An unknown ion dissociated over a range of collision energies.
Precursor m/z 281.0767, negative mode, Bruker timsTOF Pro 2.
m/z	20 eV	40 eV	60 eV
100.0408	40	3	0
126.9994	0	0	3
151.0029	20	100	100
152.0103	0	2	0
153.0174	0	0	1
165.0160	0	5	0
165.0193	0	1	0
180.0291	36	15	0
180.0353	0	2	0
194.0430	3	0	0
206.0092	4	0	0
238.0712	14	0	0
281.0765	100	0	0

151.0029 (C8H4FS-) becomes the base peak at high energy, while 281.0765 (C13H14FN2O2S-) holds that role at low energy.
{"adduct": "[M-H]-", "fragments": "180.0291 C9H7FNS-, 151.0029 C8H4FS-, 100.0408 C4H6NO2-", "formula": "C13H15FN2O2S", "smiles": "CC(O)CNC(=O)NCc1cc2cc(F)ccc2s1"}
